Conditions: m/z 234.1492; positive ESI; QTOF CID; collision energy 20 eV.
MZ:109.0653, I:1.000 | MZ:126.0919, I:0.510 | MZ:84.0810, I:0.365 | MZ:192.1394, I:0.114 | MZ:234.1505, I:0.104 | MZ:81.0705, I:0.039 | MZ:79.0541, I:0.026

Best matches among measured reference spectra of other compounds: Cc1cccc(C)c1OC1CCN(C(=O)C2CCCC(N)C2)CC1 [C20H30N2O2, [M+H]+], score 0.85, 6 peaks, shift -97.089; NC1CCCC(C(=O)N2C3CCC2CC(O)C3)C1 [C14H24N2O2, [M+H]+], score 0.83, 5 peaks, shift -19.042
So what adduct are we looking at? [M+H-CH3OH]+
State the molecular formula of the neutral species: C15H23NO3
Note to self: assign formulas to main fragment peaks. 192.1394 C12H18NO+; 126.0919 C7H12NO+; 109.0653 C7H9O+; 84.0810 C5H10N+; 81.0705 C6H9+
What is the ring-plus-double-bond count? 5
Deduced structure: COC(=O)CC1(NC(=O)CC2C=CCC2)CCCC1
